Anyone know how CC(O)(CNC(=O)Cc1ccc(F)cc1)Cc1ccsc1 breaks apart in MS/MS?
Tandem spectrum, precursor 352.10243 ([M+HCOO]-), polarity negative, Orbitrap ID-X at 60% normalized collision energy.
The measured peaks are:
```
pico m/z 41.99828, int. 3 "CNO-"
pico m/z 44.99793, int. 100
pico m/z 70.02964, int. 7 "C3H4NO-"
pico m/z 98.02471, int. 14 "C4H4NO2-"
pico m/z 109.04596, int. 8 "C7H6F-"
```
